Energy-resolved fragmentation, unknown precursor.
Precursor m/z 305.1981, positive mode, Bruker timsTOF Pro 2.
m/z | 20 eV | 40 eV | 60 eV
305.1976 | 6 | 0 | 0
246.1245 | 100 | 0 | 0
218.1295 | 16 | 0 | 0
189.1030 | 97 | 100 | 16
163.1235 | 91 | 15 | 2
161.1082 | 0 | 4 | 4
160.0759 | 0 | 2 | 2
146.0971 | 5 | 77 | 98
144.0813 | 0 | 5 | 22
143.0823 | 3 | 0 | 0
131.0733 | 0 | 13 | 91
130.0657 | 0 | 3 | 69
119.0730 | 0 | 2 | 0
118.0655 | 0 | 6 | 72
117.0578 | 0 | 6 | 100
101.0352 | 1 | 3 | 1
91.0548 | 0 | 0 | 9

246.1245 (C13H16N3O2+) is most intense at low collision energy but is overtaken by 117.0578 (C8H7N+) at high collision energy.
Q: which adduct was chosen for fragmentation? [M+H]+. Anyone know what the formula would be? C16H24N4O2. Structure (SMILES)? CC(C)NC(=O)CNC(=O)N1CCC(c2ccccn2)CC1.
